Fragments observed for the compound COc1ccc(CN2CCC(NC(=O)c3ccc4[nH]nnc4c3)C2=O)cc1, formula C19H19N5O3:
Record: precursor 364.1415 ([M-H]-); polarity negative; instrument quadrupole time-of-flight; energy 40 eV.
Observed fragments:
#mz Relative
90.0351 34
117.0331 44
118.0300 11
118.0410 24
125.0355 14
145.0284 27
159.0561 8
161.0472 80
187.0628 65
242.0685 34
258.0992 100
364.1405 70
CCS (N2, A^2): 185.3
